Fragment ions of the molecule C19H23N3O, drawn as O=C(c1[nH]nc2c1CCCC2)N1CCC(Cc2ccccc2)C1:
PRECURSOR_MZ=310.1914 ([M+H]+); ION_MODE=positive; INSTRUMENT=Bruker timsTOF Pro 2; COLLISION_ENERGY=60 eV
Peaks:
77.039 / 7, 80.050 / 2, 91.054 / 6, 94.065 / 7, 121.040 / 8, 121.077 / 2, 149.071 / 100
